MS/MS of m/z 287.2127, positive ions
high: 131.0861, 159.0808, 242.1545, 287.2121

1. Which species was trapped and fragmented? [M+H]+
2. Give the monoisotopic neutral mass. 286.2045
3. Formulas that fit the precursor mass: C18H26N2O (+3.2 ppm), C17H31ClO (-3.2 ppm), C8H24F2N8O (+4.6 ppm), C11H23FN8 (+8.6 ppm); 8 CHNOPSFCl formulas within 10 ppm
4. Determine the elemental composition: C18H26N2O
5. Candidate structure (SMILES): Cc1cccc(C2(C(=O)NCC(C3CC3)N(C)C)CC2)c1
6. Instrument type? Bruker timsTOF Pro 2
7. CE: 20 eV
8. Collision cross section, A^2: 174.2
